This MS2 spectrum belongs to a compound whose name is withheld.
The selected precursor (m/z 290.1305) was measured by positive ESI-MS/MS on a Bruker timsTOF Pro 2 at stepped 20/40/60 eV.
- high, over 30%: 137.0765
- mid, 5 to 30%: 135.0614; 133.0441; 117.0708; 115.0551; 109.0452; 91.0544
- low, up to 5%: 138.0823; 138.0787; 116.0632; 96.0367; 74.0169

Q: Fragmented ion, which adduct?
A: [M+H]+
Q: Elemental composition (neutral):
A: C15H16FN3O2
Q: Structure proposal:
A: Cc1cc(F)ccc1C(C)NC(=O)c1nc(C2CC2)no1
Q: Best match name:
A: 3-cyclopropyl-N-[(1S)-1-(4-fluoro-2-methylphenyl)ethyl]-1,2,4-oxadiazole-5-carboxamide
